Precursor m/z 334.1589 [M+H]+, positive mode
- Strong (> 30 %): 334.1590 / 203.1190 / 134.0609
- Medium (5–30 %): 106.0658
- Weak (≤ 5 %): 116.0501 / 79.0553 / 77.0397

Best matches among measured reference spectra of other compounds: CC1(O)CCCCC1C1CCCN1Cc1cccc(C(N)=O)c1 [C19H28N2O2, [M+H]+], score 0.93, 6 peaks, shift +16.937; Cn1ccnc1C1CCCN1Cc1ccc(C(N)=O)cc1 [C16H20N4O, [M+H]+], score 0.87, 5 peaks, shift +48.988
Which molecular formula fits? C17H23N3O2S
Calculated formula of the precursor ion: C17H24N3O2S+
Which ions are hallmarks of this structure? 77.0397 = phenyl
Structural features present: amide, tertiary amine, thioether, benzene ring, pyrrolidine
Inferred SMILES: NC(=O)c1cccc(CN2CCCC2C(=O)N2CCSCC2)c1
Known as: 3-{[2-(thiomorpholine-4-carbonyl)pyrrolidin-1-yl]methyl}benzamide
Instrument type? Bruker timsTOF Pro 2
CE: 20/40/60 eV combined
Collision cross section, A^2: 174.5
